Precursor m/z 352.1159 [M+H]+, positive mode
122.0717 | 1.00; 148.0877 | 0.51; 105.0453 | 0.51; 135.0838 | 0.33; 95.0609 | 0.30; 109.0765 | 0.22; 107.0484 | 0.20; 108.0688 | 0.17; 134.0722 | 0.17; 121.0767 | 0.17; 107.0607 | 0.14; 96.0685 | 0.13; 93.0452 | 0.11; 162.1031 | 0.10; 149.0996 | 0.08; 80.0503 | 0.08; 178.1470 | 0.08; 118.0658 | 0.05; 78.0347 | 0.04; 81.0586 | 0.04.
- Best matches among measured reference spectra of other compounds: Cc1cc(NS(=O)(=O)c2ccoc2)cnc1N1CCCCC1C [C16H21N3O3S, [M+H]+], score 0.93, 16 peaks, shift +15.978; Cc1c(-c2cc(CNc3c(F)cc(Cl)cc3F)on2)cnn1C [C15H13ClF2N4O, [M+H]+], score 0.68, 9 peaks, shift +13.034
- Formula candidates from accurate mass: C21H18FNOS (-2.0 ppm), C16H21N3O2S2 (+3.1 ppm), C18H19F2NO2S (-5.2 ppm), C11H22ClN7S2 (+5.6 ppm), C10H24Cl2FN5OS (+6.7 ppm); 89 CHNOPSFCl formulas within 10 ppm
- Molecular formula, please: C16H21N3O2S2
- Please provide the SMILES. S(=O)(=O)(Nc1cnc(N2CCCCC2C)c(C)c1)c1ccsc1
- MS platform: Bruker timsTOF Pro 2
- Collision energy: 60 eV
- Collision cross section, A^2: 184.1
